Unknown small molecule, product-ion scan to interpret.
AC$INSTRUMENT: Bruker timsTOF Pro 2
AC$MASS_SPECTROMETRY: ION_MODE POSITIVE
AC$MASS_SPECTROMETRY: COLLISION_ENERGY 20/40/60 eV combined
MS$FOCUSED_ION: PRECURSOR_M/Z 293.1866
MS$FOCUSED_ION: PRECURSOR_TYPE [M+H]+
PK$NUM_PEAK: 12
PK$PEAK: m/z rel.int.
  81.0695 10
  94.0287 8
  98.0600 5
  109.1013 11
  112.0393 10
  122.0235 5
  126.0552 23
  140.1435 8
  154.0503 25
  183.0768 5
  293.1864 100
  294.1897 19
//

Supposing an [M+H]+ ion, M works out to 293.1866 - 1.0073 = 292.1793 Da.
For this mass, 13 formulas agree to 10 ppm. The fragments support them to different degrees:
C9H24N8OS -0.2 ppm, 41%
C16H24N2O3 +2.2 ppm, 77%
C14H26F2N2S +2.9 ppm, 38%
C10H25N6O2P +5.7 ppm, 44%
C9H21FN8O2 +7.4 ppm, 44%
The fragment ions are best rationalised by C16H24N2O3 (delta +2.2 ppm, RDBE 6).
Here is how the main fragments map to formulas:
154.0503 C7H8NO3+, loss of C9H17N
140.1435 C9H18N+, loss of C7H7NO3
126.0552 C6H8NO2+, loss of C10H17NO
112.0393 C5H6NO2+, loss of C11H19NO
109.1013 C8H13+, loss of C8H12N2O3
94.0287 C5H4NO+, loss of C11H21NO2
81.0695 C6H9+, loss of C10H16N2O3
Each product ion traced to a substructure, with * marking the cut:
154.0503 *C(=O)CCc1cc(OC)no1
140.1435 *N1CC(C)(C)C2CCCC21
126.0552 *CCc1cc(OC)no1
112.0393 *Cc1cc(OC)no1
Output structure COc1cc(CCC(=O)N2CC(C)(C)C3CCCC32)on1, formula C16H24N2O3.
